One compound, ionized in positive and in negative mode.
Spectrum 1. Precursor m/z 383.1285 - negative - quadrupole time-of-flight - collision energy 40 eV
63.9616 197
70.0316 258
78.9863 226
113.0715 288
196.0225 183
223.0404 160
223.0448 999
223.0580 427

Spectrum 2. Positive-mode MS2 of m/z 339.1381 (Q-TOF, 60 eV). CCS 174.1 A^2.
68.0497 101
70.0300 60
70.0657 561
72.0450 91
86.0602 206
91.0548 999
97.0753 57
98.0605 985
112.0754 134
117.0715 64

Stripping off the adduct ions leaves 338.1303 from 383.1285 as [M+HCOO]-; 338.1308 from 339.1381 as [M+H]+.
Formula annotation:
C16H22N2O4S
Identify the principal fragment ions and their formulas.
from the [M+H]+ precursor, 112.0754 C6H10NO+; 98.0605 C5H8NO+; 91.0548 C7H7+; 86.0602 C4H8NO+; 70.0657 C4H8N+
2D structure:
NC(=O)C1CCN(C(=O)CS(=O)(=O)CCCc2ccccc2)C1
Library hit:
1-[2-(3-phenylpropanesulfonyl)acetyl]pyrrolidine-3-carboxamide
